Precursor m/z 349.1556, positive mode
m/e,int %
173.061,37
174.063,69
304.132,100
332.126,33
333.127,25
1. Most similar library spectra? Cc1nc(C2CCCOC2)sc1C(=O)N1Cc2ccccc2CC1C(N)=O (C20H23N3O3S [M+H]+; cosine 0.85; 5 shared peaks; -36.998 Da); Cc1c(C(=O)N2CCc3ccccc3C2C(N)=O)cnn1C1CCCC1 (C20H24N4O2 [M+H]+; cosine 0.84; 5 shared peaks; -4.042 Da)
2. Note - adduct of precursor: [M+H]+
3. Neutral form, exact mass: 348.1474
4. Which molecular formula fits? C21H20N2O3
5. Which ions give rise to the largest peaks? 333.127 C20H17N2O3+, 173.061 C11H9O2+
6. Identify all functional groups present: amide, benzene ring, furan
7. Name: (3S)-2-(5,6-dimethyl-1-benzofuran-2-carbonyl)-1,2,3,4-tetrahydroisoquinoline-3-carboxamide
8. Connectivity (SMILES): Cc1cc2cc(C(=O)N3Cc4ccccc4CC3C(N)=O)oc2cc1C
9. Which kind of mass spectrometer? Bruker timsTOF Pro 2
10. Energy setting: 20 eV
11. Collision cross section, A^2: 269.5
